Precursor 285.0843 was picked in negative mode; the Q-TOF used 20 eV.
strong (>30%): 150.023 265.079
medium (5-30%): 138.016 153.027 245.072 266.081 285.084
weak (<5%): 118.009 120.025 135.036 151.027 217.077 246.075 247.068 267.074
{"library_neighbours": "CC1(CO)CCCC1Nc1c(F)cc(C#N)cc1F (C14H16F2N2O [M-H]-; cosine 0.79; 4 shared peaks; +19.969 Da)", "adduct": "[M-H]-", "candidate_formulas": "C16H12F2N2O (-0.7 ppm), C10H14N4O6 (+0.8 ppm), C8H16F2N4O3S (+1.6 ppm), C12H24Cl2OS (-3.2 ppm); 42 CHNOPSFCl formulas within 10 ppm", "formula": "C16H12F2N2O", "fragments": "265.079 C16H10FN2O-, 245.072 C16H9N2O-, 217.077 C15H9N2-, 153.027 C7H3F2N2-, 138.016 C7H2F2N-", "smiles": "N#Cc1cc(F)c(NC2c3ccccc3CC2O)c(F)c1"}
